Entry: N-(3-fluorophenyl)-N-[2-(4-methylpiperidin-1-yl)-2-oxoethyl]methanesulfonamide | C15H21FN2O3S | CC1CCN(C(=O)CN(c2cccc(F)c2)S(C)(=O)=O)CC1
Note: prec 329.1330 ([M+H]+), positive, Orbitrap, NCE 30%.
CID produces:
m/z	INTENSITY %	annotation
124.0553	100	C7H7FN+
250.1477	41	C14H19FN2O+
139.0988	16	C8H13NO+
111.1038	9	C7H13N+
329.1331	3	C15H22FN2O3S+
202.0331	3	C8H9FNO2S+
128.1066	3	C7H14NO+
206.0843	2
